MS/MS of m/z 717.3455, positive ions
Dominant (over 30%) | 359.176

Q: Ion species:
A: [2M+H]+
Q: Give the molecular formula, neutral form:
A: C23H22N2O2
Q: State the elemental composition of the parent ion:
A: C46H45N4O4+
Q: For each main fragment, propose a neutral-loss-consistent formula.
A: 359.176 C23H23N2O2+
Q: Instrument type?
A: Bruker timsTOF Pro 2
Q: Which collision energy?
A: 20 eV
Q: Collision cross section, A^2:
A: 273.3
